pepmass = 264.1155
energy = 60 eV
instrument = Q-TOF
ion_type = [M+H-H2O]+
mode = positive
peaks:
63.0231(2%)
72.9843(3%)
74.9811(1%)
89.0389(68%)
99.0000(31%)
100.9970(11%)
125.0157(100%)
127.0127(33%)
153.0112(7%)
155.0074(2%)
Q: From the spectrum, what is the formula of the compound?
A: C15H20ClNO2
Q: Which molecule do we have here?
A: 2-[1-(3-chloro-5-methylbenzoyl)pyrrolidin-2-yl]propan-2-ol
Q: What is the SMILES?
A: Cc1cc(Cl)cc(C(=O)N2CCCC2C(C)(C)O)c1
